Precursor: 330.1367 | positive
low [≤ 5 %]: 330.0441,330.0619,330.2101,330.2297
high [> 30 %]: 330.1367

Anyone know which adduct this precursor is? [M+H]+. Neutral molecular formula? C18H20ClN3O. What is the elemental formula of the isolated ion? C18H21ClN3O+. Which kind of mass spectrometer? Orbitrap ID-X. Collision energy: NCE 15.
